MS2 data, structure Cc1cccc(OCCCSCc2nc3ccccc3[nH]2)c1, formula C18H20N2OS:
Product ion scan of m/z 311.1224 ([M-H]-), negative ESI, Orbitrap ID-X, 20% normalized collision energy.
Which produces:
107.0500 : 100
131.0612 : 7
163.0333 : 6
203.0646 : 29
311.1226 : 28
